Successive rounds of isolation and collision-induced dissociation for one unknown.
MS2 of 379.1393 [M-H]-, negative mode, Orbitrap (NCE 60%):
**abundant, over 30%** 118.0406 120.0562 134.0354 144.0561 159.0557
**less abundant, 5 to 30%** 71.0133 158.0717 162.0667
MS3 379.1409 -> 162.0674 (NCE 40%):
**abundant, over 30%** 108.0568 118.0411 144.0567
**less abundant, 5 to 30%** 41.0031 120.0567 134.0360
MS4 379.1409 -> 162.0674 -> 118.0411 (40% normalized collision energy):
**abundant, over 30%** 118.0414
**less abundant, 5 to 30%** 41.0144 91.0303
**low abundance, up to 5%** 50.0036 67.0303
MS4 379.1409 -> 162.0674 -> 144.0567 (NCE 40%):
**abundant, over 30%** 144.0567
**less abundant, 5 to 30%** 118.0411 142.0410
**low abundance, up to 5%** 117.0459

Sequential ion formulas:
C20H19N4O4- -(C12H11NO3)-> C8H8N3O- -(C2H4O)-> C6H4N3-
C20H19N4O4- -(C12H11NO3)-> C8H8N3O- -(H2O)-> C8H6N3-
Molecular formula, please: C20H20N4O4
Which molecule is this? 1-(2-methoxyphenyl)-4-{2-oxo-1H,2H,3H,4H,5H-pyrido[3,4-b][1,4]diazepine-5-carbonyl}pyrrolidin-2-one
Give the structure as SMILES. COc1ccccc1N1CC(C(=O)N2CCC(=O)Nc3ccncc32)CC1=O
